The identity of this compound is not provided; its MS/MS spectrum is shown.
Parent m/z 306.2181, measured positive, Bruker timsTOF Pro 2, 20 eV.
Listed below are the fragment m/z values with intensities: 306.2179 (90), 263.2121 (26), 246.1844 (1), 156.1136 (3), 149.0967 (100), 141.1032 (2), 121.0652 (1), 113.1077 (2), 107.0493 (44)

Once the [M+H]+ adduct is accounted for, M = 306.2181 - 1.0073 = 305.2108 Da.
Even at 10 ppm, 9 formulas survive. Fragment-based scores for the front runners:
C10H27N9S -0.6 ppm, 59%
C17H27N3O2 +1.6 ppm, 100%
C14H28FN3O3 -2.1 ppm, 19%
C12H28ClN7 +4.4 ppm, 84%
No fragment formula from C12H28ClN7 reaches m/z 263.2121, yet C17H27N3O2 explains it as C16H27N2O+.
Result: C17H27N3O2 explains the most MS/MS signal at +1.6 ppm, RDBE 6.
Annotated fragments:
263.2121 C16H27N2O+, loss of isocyanic acid (CHNO)
156.1136 C7H14N3O+, loss of C10H14O
149.0967 C10H13O+, loss of C7H15N3O
107.0493 C7H7O+, loss of C10H21N3O
Fragment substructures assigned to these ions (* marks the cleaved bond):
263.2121 *NCC1CCCCN1Cc1ccccc1OC(C)C
156.1136 *N1CCCCC1CNC(N)=O
149.0967 *Cc1ccccc1OC(C)C
107.0493 *Cc1ccccc1O*
Result: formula C17H27N3O2, SMILES c1ccc(OC(C)C)c(CN2CCCCC2CNC(N)=O)c1
